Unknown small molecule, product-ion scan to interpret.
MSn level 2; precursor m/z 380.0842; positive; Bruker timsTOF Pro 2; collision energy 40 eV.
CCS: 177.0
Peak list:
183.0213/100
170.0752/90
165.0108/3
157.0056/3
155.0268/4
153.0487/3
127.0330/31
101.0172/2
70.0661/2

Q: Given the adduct [M+H]+, what is the neutral mass? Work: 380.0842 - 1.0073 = 379.0769 Da.
Of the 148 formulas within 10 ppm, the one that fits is C17H18ClN3O3S (+3.1 ppm, RDBE 10).
Proposed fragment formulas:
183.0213 C9H8ClO2+, loss of C8H11N3OS
170.0752 C7H12N3S+, loss of C10H7ClO3
127.0330 C5H7N2S+, loss of C12H12ClNO3
Structure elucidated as O=C(Cc1cc(Cl)c2c(c1)OCCO2)N1CCN(c2nccs2)CC1; its formula is C17H18ClN3O3S.
